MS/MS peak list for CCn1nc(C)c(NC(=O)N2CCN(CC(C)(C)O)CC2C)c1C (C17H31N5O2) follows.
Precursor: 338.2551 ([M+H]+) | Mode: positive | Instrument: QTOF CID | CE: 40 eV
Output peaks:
|Ion m/z|Abundance|annotation|
|-----|-----|-----|
|84.0815|3|C5H10N+|
|86.0970|2|C5H12N+|
|97.0768|7|C5H9N2+|
|99.0927|7|C5H11N2+|
|112.1129|18|C7H14N+|
|126.1283|6|C8H16N+|
|138.0670|5|C6H8N3O+|
|138.1035|7|C7H12N3+|
|140.1319|33|C8H16N2+|
|155.1553|100|C9H19N2+|
|166.0985|24|C8H12N3O+|
|173.1657|39|C9H21N2O+|
